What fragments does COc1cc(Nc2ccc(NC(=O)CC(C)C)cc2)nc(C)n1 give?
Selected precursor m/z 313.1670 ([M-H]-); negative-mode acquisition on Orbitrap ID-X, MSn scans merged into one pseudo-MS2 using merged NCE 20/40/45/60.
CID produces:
mz	Height	assignment
313.1670	1.00	C17H21N4O2-
256.1090	0.68	C14H14N3O2-
214.0859	0.49	C11H10N4O-
241.0728	0.43	C12H9N4O2-
254.1297	0.32	C15H16N3O-
157.0407	0.32
297.1354	0.29	C16H17N4O2-
229.1093	0.27	C12H13N4O-
130.0537	0.22	C8H6N2-
171.0439	0.20
142.0412	0.16
172.0517	0.11
